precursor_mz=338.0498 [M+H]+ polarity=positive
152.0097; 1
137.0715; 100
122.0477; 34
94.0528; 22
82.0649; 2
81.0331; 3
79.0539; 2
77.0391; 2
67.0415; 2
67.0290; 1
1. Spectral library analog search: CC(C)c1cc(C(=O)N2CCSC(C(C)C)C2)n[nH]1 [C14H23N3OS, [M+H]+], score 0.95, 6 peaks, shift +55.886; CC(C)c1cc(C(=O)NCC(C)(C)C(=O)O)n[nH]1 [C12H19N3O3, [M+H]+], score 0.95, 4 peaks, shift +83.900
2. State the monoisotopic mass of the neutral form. 337.0426
3. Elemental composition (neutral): C14H16BrN3O2
4. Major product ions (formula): 137.0715 C7H9N2O+; 122.0477 C6H6N2O+; 94.0528 C5H6N2+
5. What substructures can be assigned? amide, methoxy, benzene ring, pyrazole, aryl bromide
6. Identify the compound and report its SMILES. COc1ccc(Br)c(NC(=O)c2cc(C(C)C)[nH]n2)c1
7. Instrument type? Bruker timsTOF Pro 2
8. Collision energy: 60 eV
9. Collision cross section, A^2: 170.0
